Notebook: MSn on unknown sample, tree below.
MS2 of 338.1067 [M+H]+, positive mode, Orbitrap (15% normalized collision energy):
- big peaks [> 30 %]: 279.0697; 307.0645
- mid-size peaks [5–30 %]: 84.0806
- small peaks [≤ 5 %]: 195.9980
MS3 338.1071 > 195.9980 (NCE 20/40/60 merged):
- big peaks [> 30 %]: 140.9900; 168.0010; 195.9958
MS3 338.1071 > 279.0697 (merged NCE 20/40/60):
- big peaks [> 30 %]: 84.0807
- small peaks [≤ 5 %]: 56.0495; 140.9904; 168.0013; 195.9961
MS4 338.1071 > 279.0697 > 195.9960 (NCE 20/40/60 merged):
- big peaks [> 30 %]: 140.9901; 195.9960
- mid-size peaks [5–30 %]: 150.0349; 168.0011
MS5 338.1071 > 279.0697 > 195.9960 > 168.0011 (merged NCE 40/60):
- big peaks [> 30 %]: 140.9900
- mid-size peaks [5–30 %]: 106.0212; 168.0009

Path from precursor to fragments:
C16H18ClFN3O2+ -(C2H5NO)-> C14H13ClFN2O+ -(C5H9N)-> C9H4ClFNO+ -(CO)-> C8H4ClFN+
formula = C16H17ClFN3O2
smiles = CNC(=O)C1CCCCN1C(=O)c1[nH]c2ccc(F)cc2c1Cl
name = 1-(3-chloro-5-fluoro-1H-indole-2-carbonyl)-N-methylpiperidine-2-carboxamide
